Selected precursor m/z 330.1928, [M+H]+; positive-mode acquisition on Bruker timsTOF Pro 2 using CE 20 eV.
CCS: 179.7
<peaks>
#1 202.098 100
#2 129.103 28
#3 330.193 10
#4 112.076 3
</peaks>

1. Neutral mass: 329.1852
2. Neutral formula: C17H23N5O2
3. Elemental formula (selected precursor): C17H24N5O2+
4. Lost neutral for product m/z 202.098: C6H12N2O
5. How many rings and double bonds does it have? 9
6. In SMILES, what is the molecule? NC(=O)C1CCN(C(=O)NCCCc2nc3ccccc3[nH]2)CC1
7. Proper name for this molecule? N1-[3-(1H-1,3-benzodiazol-2-yl)propyl]piperidine-1,4-dicarboxamide
